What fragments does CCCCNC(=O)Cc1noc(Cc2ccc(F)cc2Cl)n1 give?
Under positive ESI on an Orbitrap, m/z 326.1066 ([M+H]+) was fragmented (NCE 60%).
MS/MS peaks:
41.0384  3 C3H5+, 55.0288  2 C2H3N2+, 56.0128  9 C2H2NO+, 57.0696  21 C4H9+, 69.0443  15 C3H5N2+, 70.0284  5 C3H4NO+, 74.0961  7 C4H12N+, 97.0392  2 C4H5N2O+, 100.0501  17 C3H6N3O+, 143.0054  100 C7H5ClF+
